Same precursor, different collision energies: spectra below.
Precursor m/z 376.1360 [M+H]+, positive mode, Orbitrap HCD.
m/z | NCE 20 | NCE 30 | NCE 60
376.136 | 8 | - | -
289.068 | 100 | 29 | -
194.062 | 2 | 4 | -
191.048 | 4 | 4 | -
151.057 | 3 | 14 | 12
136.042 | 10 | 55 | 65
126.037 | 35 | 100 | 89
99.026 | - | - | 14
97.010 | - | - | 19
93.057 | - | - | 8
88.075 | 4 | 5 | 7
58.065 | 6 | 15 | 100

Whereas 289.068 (C11H17N2O3S2+) is the most intense fragment under gentle conditions, 58.065 (C3H8N+) prevails under harsh ones.
{"fragments": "289.068 C11H17N2O3S2+; 151.057 C9H11S+; 136.042 C4H10NO2S+; 126.037 C6H8NS+; 99.026 C5H7S+; 97.010 C5H5S+; 58.065 C3H8N+", "formula": "C15H25N3O4S2", "smiles": "CC(C)(NS(C)(=O)=O)C(=O)NCC(c1cccs1)N1CCOCC1"}
